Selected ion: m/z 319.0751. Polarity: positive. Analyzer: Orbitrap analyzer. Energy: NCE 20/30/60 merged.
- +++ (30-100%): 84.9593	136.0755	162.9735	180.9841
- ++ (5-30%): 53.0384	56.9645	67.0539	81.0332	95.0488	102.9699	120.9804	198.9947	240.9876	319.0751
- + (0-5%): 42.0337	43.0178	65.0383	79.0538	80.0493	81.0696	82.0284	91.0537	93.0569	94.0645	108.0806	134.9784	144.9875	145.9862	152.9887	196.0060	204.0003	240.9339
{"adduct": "[M+H-H2O]+", "neutral_mass": "336.0780", "precursor_ion": "C15H15N2O4S+", "fragments": "136.0755 C8H10NO+, 81.0332 C5H5O+, 53.0384 C4H5+", "formula": "C15H16N2O5S", "smiles": "Cc1cc(C2CCCN2S(=O)(=O)c2ccccc2C(=O)O)on1"}
